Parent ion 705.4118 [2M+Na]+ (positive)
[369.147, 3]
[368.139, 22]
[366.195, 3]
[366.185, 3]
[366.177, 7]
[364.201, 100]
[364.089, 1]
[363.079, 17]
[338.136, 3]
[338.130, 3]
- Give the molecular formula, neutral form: C20H27N3O2
- Assign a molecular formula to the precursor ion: C40H54N6NaO4+
- MS2 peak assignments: 364.201 C20H27N3NaO2+
- What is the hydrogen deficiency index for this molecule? 9
- Instrument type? Bruker timsTOF Pro 2
- Energy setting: stepped 20/40/60 eV
- CCS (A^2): 260.9
